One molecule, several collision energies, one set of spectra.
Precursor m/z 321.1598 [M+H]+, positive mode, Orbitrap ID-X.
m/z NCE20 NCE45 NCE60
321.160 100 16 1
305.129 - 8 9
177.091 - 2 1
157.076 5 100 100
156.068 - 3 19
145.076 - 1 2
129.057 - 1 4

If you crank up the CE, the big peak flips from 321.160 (C20H21N2O2+) to 157.076 (C10H9N2+).
Major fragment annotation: 157.076 C10H9N2+, 156.068 C10H8N2+. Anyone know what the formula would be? C20H20N2O2. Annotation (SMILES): COc1cc2c(cc1OC)CN(c1ccnc3ccccc13)CC2.
